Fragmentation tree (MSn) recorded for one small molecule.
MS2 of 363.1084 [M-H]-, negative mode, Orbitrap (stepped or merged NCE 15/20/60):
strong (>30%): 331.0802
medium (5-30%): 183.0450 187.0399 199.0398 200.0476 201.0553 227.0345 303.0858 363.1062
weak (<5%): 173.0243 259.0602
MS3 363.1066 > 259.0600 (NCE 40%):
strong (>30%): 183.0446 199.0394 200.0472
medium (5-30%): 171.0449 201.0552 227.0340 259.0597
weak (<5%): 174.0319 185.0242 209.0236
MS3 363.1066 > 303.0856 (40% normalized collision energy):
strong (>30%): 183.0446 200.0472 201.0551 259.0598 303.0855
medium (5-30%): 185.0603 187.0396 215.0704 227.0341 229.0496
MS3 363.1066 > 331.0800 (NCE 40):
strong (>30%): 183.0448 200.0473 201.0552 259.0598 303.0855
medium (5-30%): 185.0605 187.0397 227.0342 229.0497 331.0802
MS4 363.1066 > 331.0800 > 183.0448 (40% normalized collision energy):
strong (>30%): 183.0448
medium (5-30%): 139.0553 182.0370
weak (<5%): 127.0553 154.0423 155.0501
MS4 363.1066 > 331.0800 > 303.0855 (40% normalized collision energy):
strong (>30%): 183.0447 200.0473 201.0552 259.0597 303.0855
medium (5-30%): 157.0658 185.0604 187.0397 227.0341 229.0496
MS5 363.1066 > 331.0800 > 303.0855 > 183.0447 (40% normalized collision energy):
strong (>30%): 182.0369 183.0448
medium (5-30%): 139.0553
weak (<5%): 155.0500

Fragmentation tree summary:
C18H19O8- -(C4H8O3)-> C14H11O5-
C18H19O8- -(C2H4O2)-> C16H15O6-
C18H19O8- -(CH4O)-> C17H15O7- -(C5H8O5)-> C12H7O2-
C18H19O8- -(CH4O)-> C17H15O7- -(CO)-> C16H15O6- -(C4H8O4)-> C12H7O2-
Elemental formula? C18H20O8. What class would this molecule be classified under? Benzenoids > Indanes > Indanones. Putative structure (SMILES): COC(=O)CC1CC2(C(=O)c3c(O)cccc3C2(O)C(=O)OC)C(C)O1.
